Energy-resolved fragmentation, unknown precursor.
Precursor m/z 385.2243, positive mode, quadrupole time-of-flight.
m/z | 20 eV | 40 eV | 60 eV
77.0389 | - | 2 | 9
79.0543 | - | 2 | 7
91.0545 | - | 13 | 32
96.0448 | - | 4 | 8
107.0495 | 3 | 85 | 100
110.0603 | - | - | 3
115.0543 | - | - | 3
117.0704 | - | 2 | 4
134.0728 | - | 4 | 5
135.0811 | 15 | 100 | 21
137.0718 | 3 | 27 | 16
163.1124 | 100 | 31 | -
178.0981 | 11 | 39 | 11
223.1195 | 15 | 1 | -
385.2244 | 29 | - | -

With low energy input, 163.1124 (C11H15O+) is the prominent product ion; with high energy input, 107.0495 (C7H7O+) is.
Adduct	[M+H]+
Fragments	223.1195 C10H15N4O2+; 178.0981 C9H12N3O+; 163.1124 C11H15O+; 137.0718 C7H9N2O+; 135.0811 C9H11O+; 107.0495 C7H7O+; 91.0545 C7H7+
Formula	C21H28N4O3
Smiles	CCOc1ccccc1C(CC)NC(=O)CN1CCc2ncnc(OC)c2C1
